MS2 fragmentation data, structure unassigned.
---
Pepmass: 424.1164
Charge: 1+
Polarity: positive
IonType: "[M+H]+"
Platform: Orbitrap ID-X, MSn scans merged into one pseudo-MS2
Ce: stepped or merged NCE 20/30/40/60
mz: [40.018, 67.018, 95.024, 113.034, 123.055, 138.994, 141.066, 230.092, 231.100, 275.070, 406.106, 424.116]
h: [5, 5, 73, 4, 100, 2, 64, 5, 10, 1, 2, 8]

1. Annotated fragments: 230.092 C12H12N3O2+; 123.055 C6H7N2O+; 95.024 C4H3N2O+
2. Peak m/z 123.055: C6H7N2O+
3. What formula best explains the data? C21H18ClN5O3
4. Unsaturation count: 15
5. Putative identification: N-(4-{[5-(4-CHLOROPHENYL)-1,3,4-OXADIAZOL-2-YL]METHOXY}PHENYL)-1-ETHYL-1H-PYRAZOLE-3-CARBOXAMIDE
6. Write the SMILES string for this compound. CCn1ccc(C(=O)Nc2ccc(OCc3nnc(-c4ccc(Cl)cc4)o3)cc2)n1
